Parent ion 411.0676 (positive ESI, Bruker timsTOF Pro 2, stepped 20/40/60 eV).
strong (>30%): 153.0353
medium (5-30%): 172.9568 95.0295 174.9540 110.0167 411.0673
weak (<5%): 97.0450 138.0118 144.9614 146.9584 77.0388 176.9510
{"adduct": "[M+H]+", "formula": "C19H17Cl2FN2O3", "groups": "amide; methoxy; benzene ring; piperazine; aryl fluoride; aryl chloride", "smiles": "c1cc(OC)c(C(=O)N2CCN(C(=O)c3ccc(Cl)cc3Cl)CC2)cc1F", "name": "1-(2,4-dichlorobenzoyl)-4-(5-fluoro-2-methoxybenzoyl)piperazine"}
